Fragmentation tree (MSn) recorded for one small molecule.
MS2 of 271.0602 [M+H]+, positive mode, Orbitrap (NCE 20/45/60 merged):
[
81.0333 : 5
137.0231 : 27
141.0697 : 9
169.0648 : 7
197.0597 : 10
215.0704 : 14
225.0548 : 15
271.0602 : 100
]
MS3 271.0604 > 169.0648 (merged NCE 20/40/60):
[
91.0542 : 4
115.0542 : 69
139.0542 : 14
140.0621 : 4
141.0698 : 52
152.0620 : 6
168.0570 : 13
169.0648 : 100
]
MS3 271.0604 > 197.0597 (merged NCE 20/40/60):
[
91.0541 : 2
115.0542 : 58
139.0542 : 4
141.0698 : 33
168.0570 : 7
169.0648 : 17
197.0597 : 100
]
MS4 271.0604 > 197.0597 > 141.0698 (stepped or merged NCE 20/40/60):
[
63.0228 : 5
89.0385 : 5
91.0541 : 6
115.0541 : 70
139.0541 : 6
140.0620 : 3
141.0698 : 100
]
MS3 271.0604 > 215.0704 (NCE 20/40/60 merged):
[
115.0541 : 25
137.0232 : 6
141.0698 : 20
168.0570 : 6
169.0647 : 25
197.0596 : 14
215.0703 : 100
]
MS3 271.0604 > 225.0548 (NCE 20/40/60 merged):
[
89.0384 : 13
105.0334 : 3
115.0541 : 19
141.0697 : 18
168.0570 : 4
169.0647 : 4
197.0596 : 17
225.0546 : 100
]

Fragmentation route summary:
C15H11O5+ -(C2H2O3)-> C13H9O2+ -(C2O2)-> C11H9+
C15H11O5+ -(C2O2)-> C13H11O3+
C15H11O5+ -(CH2O2)-> C14H9O3+
formula	C15H10O5
class	Phenylpropanoids and polyketides > Aurone flavonoids
name	Sulfuretin
smiles	O=C1C(=Cc2ccc(O)c(O)c2)Oc2cc(O)ccc21
reported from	Toxicodendron vernicifluum, Dalbergia odorifera, Astragalus microcephalus, Dipteryx odorata, among others
